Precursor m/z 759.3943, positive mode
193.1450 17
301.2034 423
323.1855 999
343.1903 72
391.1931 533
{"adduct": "[2M+Na]+", "formula": "C18H26F2N4O2", "name": "4-(4-cyclopropyl-4H-1,2,4-triazol-3-yl)-1-[(1r,4r)-4-(difluoromethoxy)cyclohexanecarbonyl]piperidine", "smiles": "C1CC1n1cnnc1C1CCN(C(=O)C2CCC(OC(F)F)CC2)CC1", "instrument": "Bruker timsTOF Pro 2", "collision_energy": "60 eV", "ccs": "265.3"}
